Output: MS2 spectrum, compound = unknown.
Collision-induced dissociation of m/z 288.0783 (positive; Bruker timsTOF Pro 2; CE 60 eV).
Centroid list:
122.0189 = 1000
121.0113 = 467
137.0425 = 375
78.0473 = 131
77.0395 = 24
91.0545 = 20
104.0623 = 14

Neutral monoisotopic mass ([M+H]+): 288.0783 - 1.0073 = 287.0710 Da
Formula: C12H12F3N3S, +2.2 ppm, RDBE 7 (one of 43 candidates at 10 ppm).
The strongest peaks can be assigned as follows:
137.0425 C8H9S+, loss of C4H4F3N3
121.0113 C7H5S+, loss of C5H8F3N3
For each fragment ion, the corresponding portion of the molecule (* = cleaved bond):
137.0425 *Cc1ccc(SC)cc1
121.0113 *c1ccc(SC)cc1
Pretty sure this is N-{[4-(methylsulfanyl)phenyl]methyl}-4-(trifluoromethyl)-1H-imidazol-2-amine, C12H12F3N3S, SMILES CSc1ccc(CNc2nc(C(F)(F)F)c[nH]2)cc1.
